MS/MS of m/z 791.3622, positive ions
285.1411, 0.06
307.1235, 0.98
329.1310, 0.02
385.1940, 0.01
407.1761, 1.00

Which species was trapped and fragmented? [2M+Na]+
Calc. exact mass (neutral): 384.1861
Molecular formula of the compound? C19H26F2N2O4
Which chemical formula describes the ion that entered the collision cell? C38H52F4N4NaO8+
Output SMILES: CC(C)(C)OC(=O)NC(C)(C)C(=O)N1CCOC(c2ccc(F)c(F)c2)C1
Which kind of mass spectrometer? Bruker timsTOF Pro 2
CE: 40 eV
Collision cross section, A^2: 268.3
